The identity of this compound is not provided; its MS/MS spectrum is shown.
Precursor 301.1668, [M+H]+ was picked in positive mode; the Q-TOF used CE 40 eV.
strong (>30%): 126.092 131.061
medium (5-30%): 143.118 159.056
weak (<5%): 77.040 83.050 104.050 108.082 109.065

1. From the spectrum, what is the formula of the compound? C16H20N4O2
2. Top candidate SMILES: NC(=O)CC1CCCN(C(=O)Cc2n[nH]c3ccccc23)C1
3. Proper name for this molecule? 2-{1-[2-(1H-indazol-3-yl)acetyl]piperidin-3-yl}acetamide
